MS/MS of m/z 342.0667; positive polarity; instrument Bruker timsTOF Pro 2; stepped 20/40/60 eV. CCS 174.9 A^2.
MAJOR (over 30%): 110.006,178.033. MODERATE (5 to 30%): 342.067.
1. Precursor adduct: [M+H]+
2. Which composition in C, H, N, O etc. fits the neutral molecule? C15H11N5O3S
3. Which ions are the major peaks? 178.033 C9H8NOS+
4. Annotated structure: Cc1oc(-c2cccs2)nc1Cn1c(-c2cnccn2)noc1=O
